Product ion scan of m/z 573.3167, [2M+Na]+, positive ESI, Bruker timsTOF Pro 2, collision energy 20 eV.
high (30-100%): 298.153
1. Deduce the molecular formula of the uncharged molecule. C15H21N3O2
2. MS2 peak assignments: 298.153 C15H21N3NaO2+
